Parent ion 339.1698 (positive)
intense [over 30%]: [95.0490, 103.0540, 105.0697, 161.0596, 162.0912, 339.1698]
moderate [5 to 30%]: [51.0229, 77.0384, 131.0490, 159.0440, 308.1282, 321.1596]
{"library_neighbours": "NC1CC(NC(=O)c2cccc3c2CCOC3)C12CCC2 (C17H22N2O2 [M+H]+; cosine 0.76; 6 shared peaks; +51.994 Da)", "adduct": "[M+H]+", "candidate_formulas": "C8H22F4N8S (+0.3 ppm), C10H20F2N8O3 (-0.4 ppm), C20H22N2O3 (-1.5 ppm), C13H19FN8O2 (+3.0 ppm), C20H25ClF2 (+3.7 ppm); 24 CHNOPSFCl formulas within 5 ppm", "formula": "C20H22N2O3", "fragments": "161.0596 C10H9O2+; 105.0697 C8H9+; 103.0540 C8H7+", "groups": "amide; benzene ring", "smiles": "CNC(=O)c1cccc(CCNC(=O)c2cccc3c2CCOC3)c1", "instrument": "Orbitrap ID-X, MSn scans merged into one pseudo-MS2", "collision_energy": "merged NCE 15/20/40/60"}
